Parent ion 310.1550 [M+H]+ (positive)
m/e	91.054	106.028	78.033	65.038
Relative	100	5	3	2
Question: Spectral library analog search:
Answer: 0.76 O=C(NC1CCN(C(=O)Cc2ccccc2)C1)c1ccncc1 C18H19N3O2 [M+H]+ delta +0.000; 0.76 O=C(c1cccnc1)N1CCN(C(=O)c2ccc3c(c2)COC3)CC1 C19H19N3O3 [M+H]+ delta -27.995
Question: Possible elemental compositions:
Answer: C18H19N3O2 (0.0 ppm), C15H23ClF3N (+2.0 ppm), C13H19F4N3O (+4.2 ppm); 14 CHNOPSFCl formulas within 5 ppm
Question: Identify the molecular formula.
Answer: C18H19N3O2
Question: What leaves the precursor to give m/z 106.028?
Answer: C12H16N2O
Question: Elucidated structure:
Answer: O=C(NCC1CC(=O)N(Cc2ccccc2)C1)c1cccnc1
Question: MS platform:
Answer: Orbitrap ID-X
Question: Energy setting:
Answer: NCE 60%
